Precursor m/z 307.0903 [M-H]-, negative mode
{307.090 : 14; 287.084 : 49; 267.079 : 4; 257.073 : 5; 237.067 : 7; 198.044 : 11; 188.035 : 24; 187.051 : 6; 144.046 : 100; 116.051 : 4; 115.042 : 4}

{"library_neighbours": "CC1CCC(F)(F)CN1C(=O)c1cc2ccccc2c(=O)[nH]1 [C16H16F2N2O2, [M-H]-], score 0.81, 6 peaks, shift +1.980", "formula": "C15H14F2N2O3", "neutral_losses": "FH (hydrogen fluoride) to 287.084", "smiles": "O=C(c1cc2ccccc2c(=O)[nH]1)N1CC(F)(F)CC1CO", "instrument": "Bruker timsTOF Pro 2", "collision_energy": "stepped 20/40/60 eV", "ccs": "164.9"}
